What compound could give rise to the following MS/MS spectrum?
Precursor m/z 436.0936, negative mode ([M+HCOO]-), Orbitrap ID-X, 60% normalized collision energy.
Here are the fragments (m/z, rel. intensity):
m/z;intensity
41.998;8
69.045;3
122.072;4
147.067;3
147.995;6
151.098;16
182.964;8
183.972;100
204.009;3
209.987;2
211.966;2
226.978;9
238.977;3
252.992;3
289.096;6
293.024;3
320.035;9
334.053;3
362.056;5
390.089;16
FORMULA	C18H19Cl2N5O
NAME	4,5-dichloro-2-[4-(4-ethyl-4H-1,2,4-triazol-3-yl)piperidine-1-carbonyl]-1H-indole
SMILES	CCn1cnnc1C1CCN(C(=O)c2cc3c(Cl)c(Cl)ccc3[nH]2)CC1
